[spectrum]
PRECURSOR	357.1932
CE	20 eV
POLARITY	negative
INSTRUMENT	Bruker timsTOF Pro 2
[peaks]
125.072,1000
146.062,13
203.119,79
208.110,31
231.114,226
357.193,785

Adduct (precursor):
[M-H]-
Formula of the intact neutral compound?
C19H26N4O3
Which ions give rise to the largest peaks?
231.114 C13H15N2O2-, 208.110 C10H14N3O2-, 203.119 C12H15N2O-, 125.072 C6H9N2O-
What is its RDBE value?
9
Which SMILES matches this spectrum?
CCc1ccccc1NC(=O)CN(C)CC(=O)Nc1cc(C(C)C)no1
